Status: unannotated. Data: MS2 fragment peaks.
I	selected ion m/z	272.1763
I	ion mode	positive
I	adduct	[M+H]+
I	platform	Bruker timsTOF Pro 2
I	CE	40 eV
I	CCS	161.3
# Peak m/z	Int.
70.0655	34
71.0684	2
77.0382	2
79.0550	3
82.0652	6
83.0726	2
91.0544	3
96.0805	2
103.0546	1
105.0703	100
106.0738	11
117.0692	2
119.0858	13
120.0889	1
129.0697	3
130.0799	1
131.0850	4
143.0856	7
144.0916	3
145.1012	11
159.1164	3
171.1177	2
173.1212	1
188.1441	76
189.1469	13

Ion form [M+H]+; neutral M computed as 272.1763 - 1.0073 = 271.1690.
8 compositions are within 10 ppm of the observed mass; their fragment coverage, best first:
C9H18FN9 +7.8 ppm, 91%
C16H21N3O +2.1 ppm, 90%
C13H22FN3O2 -2.1 ppm, 89%
Explained-intensity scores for C16H21N3O and C9H18FN9 are indistinguishable; the molecular formula is C16H21N3O (+2.1 ppm, RDBE 8).
Assigned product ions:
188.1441 C13H18N+, loss of C3H4N2O
145.1012 C11H13+, loss of C5H9N3O
143.0856 C11H11+, loss of C5H11N3O
131.0850 C10H11+, loss of C6H11N3O
119.0858 C9H11+, loss of C7H11N3O
105.0703 C8H9+, loss of C8H13N3O
82.0652 C5H8N+, loss of C11H14N2O
70.0655 C4H8N+, loss of C12H14N2O; pyrrolinium (proline/pyrrolidine immonium)
Possible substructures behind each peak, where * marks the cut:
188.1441 *CN1CCCC1Cc1ccc(C)cc1
145.1012 *CCC(*)Cc1ccc(C)cc1
143.0856 *CCC(*)Cc1ccc(C)cc1
131.0850 *CC(*)Cc1ccc(C)cc1
Everything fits Cc1ccc(CC2CCCN2Cc2nnc(C)o2)cc1, a C16H21N3O molecule.
